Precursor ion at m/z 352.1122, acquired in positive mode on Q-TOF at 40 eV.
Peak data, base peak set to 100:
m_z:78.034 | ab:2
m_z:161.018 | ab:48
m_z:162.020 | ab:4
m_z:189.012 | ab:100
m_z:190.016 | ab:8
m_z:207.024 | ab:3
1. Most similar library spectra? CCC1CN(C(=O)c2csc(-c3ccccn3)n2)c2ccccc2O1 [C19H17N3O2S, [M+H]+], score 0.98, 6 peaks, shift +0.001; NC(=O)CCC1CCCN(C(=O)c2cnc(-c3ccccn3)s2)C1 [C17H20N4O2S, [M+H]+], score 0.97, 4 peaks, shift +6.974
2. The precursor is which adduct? [M+H]+
3. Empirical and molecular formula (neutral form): C19H17N3O2S
4. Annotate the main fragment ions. 189.012 C9H5N2OS+, 161.018 C8H5N2S+
5. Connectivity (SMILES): Cc1ccc2c(c1)N(C(=O)c1csc(-c3ccccn3)n1)CC(C)O2
